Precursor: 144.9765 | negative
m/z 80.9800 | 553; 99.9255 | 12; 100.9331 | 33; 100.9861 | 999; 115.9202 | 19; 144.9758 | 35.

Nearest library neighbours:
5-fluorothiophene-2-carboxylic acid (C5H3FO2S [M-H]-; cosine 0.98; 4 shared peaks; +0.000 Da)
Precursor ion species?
[M-H]-
Candidate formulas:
C5H3FO2S (0.0 ppm)
From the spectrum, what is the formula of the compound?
C5H3FO2S
Fragment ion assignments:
100.9861 C4H2FS-; 80.9800 C4HS-
SMILES:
O=C(O)c1cc(F)cs1
Compound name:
4-Fluorothiophene-2-carboxylic acid
MS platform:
Orbitrap ID-X
Energy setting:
NCE 15/20/60 merged
